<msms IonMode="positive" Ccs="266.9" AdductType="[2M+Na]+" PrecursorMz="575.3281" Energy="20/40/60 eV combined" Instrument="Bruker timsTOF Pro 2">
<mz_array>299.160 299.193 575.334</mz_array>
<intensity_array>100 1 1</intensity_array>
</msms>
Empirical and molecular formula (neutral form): C13H20N6O. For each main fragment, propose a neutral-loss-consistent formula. 299.160 C13H20N6NaO+. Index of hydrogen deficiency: 7.
